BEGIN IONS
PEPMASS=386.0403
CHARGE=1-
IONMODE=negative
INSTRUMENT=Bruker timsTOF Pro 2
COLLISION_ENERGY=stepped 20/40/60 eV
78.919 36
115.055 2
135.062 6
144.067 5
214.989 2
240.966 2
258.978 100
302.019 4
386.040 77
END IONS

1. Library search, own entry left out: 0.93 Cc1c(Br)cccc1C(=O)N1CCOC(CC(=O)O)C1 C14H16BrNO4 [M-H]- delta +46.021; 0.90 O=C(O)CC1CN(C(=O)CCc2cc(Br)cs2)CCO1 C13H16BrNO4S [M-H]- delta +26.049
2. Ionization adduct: [M-H]-
3. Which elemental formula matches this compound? C16H19BrFNO4
4. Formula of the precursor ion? C16H18BrFNO4-
5. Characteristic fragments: 78.919 = bromide
6. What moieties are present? carboxylic acid; amide; benzene ring; morpholine; aryl fluoride; aryl bromide
7. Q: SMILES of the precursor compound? CC(Cc1ccc(F)c(Br)c1)C(=O)N1CCOC(CC(=O)O)C1
